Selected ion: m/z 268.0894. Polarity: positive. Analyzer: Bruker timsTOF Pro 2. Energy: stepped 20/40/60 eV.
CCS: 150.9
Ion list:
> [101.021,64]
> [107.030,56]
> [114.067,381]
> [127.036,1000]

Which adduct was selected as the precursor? [M+H]+. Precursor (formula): C12H12F2N3O2+. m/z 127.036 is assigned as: C7H5F2+. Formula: C12H11F2N3O2. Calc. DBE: 8. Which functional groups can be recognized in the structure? amide; benzene ring; aryl fluoride. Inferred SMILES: CC(NC(=O)Cc1c(F)cccc1F)c1ncon1.
